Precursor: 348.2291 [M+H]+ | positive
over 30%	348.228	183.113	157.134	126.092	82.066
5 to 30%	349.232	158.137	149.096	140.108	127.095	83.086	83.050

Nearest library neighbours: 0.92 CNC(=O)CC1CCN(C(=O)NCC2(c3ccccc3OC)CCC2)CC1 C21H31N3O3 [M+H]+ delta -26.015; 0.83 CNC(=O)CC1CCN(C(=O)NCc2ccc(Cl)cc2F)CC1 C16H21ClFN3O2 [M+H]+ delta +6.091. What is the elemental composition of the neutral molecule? C19H29N3O3. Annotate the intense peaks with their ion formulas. 183.113 C9H15N2O2+, 157.134 C8H17N2O+, 149.096 C10H13O+, 140.108 C8H14NO+, 126.092 C7H12NO+, 83.086 C6H11+, 83.050 C5H7O+, 82.066 C5H8N+. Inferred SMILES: CNC(=O)CC1CCN(C(=O)NCCc2cc(C)ccc2OC)CC1. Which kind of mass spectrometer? Bruker timsTOF Pro 2. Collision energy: stepped 20/40/60 eV. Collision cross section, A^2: 182.5.
